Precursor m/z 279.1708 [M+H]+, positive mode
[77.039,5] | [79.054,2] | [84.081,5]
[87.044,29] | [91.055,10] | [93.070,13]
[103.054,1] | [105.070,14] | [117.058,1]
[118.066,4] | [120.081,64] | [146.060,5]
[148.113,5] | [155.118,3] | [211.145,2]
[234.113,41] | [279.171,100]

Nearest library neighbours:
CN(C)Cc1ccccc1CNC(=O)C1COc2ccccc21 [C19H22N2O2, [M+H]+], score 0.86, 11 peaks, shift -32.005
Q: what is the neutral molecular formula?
C15H22N2O3
Write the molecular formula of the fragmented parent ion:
C15H23N2O3+
Give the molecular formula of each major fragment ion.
234.113 C13H16NO3+, 146.060 C9H8NO+, 120.081 C8H10N+, 105.070 C8H9+, 93.070 C7H9+, 91.055 C7H7+, 87.044 C4H7O2+, 84.081 C5H10N+
Functional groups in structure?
amide, tertiary amine, benzene ring
Assigned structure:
CN(C)Cc1ccccc1CNC(=O)C1COCCO1
MS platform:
Bruker timsTOF Pro 2
CE:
stepped 20/40/60 eV
CCS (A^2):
164.6
